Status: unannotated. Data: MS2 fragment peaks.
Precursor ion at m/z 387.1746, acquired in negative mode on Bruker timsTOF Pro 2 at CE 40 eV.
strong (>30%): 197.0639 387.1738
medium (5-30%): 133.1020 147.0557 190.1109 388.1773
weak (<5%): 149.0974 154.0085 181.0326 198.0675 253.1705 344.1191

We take [M-H]-, so the intact neutral weighs 387.1746 + 1.0073 = 388.1819 Da.
Of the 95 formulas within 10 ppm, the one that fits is C21H28N2O3S (-0.5 ppm, RDBE 9).
The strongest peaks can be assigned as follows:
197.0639 C10H13O2S-, loss of C11H14N2O
190.1109 C11H14N2O-, loss of C10H13O2S
147.0557 C8H7N2O-, loss of C13H20O2S
133.1020 C10H13-, loss of C11H14N2O3S
Substructures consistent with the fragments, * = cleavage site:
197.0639 *S(=O)(=O)c1ccc(CC(C)C)cc1
190.1109 *Nc1cccc(NC(=O)CCC)c1C
147.0557 *Nc1cccc(NC(*)=O)c1C
133.1020 *c1ccc(CC(C)C)cc1
Name: N-{2-methyl-3-[4-(2-methylpropyl)benzenesulfonamido]phenyl}butanamide; Formula: C21H28N2O3S; SMILES: CCCC(=O)Nc1cccc(NS(=O)(=O)c2ccc(CC(C)C)cc2)c1C
